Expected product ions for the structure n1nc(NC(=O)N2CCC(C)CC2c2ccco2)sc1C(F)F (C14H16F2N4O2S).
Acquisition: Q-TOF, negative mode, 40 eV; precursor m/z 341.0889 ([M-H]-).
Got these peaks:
strong (>30%): 164.1082 232.1097
medium (5-30%): 136.1140
weak (<5%): 162.0919 321.0832 341.0898
CCS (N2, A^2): 180.1
